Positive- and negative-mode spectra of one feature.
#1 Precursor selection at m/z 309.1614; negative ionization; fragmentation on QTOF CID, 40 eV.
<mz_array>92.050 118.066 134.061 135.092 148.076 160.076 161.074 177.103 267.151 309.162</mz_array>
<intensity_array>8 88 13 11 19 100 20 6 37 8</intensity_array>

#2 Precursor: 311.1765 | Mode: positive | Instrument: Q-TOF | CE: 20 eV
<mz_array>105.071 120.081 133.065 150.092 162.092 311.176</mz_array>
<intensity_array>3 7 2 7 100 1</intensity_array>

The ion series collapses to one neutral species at 310.1687 from 309.1614 as [M-H]-; 310.1692 from 311.1765 as [M+H]+.
Formula	C19H22N2O2
Fragments	from the [M-H]- precursor, 267.151 C17H19N2O-; 160.076 C10H10NO-; 148.076 C9H10NO-; 134.061 C8H8NO-; 118.066 C8H8N-
Smiles	CC(=O)Nc1cccc(C(C)NC(=O)CCc2ccccc2)c1
Name	N-[1-(3-acetamidophenyl)ethyl]-3-phenylpropanamide
